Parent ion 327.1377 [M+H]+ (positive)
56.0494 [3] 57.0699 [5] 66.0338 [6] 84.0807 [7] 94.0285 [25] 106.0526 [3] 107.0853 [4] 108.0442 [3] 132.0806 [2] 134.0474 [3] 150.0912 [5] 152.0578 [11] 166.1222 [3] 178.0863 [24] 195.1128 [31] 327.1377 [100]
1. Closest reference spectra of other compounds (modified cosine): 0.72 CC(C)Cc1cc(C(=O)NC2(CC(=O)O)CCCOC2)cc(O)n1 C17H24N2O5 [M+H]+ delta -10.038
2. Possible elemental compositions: C15H22N2O4S (+1.2 ppm), C18H19ClN4 (+1.8 ppm), C13H27O5PS (-3.9 ppm); 29 CHNOPSFCl formulas within 5 ppm
3. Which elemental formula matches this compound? C15H22N2O4S
4. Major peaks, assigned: 195.1128 C10H15N2O2+, 178.0863 C10H12NO2+, 94.0285 C5H4NO+
5. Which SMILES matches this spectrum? CC(C)Cc1cc(C(=O)NC2(C)CCS(=O)(=O)C2)cc(=O)[nH]1
6. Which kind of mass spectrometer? Orbitrap ID-X, MSn scans merged into one pseudo-MS2
7. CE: NCE 20/40/45/60 merged
